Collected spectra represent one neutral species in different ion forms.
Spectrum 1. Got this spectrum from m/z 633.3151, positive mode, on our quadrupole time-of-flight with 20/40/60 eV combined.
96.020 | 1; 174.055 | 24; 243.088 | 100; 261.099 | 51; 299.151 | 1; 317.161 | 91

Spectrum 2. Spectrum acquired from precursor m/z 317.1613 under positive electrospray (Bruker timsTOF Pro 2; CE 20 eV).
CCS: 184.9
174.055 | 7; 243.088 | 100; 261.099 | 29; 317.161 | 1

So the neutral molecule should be 316.1539 from 633.3151 as [2M+H]+; 316.1540 from 317.1613 as [M+H]+.
Which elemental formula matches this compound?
C16H20N4O3
MS2 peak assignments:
from the [2M+H]+ precursor, 317.161 C16H21N4O3+, 261.099 C12H13N4O3+, 243.088 C12H11N4O2+, 174.055 C10H8NO2+
Propose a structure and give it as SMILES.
Cc1cc(C)c(C(=O)O)cc1NC(=O)c1ncn(C(C)(C)C)n1
